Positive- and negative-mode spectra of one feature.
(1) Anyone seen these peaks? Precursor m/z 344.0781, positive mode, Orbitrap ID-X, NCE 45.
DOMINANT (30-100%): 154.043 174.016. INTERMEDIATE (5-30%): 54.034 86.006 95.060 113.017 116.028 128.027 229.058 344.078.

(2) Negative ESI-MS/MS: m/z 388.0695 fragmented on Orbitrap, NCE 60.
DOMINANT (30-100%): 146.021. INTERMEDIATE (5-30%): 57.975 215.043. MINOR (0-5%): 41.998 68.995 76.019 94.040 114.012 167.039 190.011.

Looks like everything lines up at 343.0708 from 344.0781 as [M+H]+; 343.0713 from 388.0695 as [M+HCOO]- neutral.
Q: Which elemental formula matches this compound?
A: C13H12F3N5OS
Q: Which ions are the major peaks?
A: from the [M+H]+ precursor, 174.016 C7H3F3NO+, 154.043 C6H8N3S+, 128.027 C4H6N3S+, 116.028 C3H6N3S+, 113.017 C4H5N2S+
Q: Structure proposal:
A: Cc1nnc(N2CC(NC(=O)c3ccc(C(F)(F)F)nc3)C2)s1
